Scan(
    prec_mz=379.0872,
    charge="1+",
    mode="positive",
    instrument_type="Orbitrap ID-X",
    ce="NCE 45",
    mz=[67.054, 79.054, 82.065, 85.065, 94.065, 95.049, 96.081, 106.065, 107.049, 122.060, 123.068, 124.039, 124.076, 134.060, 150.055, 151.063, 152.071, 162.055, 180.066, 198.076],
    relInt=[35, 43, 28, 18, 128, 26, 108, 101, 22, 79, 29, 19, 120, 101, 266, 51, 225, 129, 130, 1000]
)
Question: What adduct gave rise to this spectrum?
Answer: [M+H]+
Question: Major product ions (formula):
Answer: 180.066 C9H10NO3+, 162.055 C9H8NO2+, 152.071 C8H10NO2+, 150.055 C8H8NO2+, 94.065 C6H8N+
Question: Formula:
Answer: C18H19ClN2O3S
Question: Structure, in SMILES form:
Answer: O=C(c1coc(C2CCOCC2)n1)N1CCCSc2ccc(Cl)cc21
